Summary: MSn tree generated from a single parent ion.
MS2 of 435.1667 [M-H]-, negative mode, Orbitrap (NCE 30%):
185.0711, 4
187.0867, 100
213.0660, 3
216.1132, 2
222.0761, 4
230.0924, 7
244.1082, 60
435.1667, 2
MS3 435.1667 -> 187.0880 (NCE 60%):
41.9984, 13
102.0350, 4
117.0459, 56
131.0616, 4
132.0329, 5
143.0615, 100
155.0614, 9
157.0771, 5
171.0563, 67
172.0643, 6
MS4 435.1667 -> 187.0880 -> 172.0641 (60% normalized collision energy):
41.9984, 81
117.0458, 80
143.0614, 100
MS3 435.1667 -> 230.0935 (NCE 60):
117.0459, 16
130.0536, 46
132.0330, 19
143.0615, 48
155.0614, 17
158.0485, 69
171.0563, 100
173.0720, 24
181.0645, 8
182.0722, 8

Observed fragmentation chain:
C23H23N4O5- -(C12H12N2O4)-> C11H11N2O- -(CH3)-> C10H8N2O-
C23H23N4O5- -(C11H11NO3)-> C12H12N3O2-
Q: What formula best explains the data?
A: C23H24N4O5
Q: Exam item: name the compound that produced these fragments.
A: ETHYL 3-(2-{3-[2-(METHYLCARBAMOYL)ETHYL]-2-OXO-1,2-DIHYDROQUINOXALIN-1-YL}ACETAMIDO)BENZOATE
Q: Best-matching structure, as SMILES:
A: CCOC(=O)c1cccc(NC(=O)Cn2c(=O)c(CCC(=O)NC)nc3ccccc32)c1
